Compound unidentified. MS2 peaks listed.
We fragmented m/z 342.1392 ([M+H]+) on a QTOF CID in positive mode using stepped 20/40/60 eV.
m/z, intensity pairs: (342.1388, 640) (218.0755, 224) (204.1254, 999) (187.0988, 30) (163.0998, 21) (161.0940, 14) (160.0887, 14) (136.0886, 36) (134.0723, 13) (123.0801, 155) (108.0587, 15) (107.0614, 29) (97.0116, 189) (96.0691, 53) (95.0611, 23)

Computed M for [M+H]+: 342.1392 - 1.0073 = 341.1319
Mass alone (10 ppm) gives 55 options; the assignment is C17H19N5OS, error +2.6 ppm, RDBE 11.
Fragment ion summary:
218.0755 C11H12N3S+, loss of C6H8N2O
204.1254 C10H14N5+, loss of C7H6OS
187.0988 C10H11N4+, loss of C7H9NOS
136.0886 C7H10N3+, loss of C10H10N2OS
97.0116 C5H5S+, loss of C12H15N5O
Compound: Cc1cc(C)nc(-n2nc(C)cc2NC(=O)CCc2cccs2)n1; Formula: C17H19N5OS
